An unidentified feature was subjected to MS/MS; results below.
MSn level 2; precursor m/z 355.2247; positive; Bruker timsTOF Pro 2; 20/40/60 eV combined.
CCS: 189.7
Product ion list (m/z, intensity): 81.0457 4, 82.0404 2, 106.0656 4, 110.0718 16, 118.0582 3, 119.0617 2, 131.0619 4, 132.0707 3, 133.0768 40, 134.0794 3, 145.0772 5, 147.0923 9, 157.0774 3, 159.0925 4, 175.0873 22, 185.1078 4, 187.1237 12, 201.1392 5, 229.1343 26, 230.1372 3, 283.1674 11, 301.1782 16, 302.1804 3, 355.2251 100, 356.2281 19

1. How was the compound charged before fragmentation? [M+H]+
2. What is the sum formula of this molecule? C19H26N6O
3. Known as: 1-(1-cyclobutyl-1H-pyrazol-5-yl)-N-[(2-ethyl-2H-1,2,3-triazol-4-yl)methyl]bicyclo[2.1.1]hexane-5-carboxamide
4. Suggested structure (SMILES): CCn1ncc(CNC(=O)C2C3CCC2(c2ccnn2C2CCC2)C3)n1
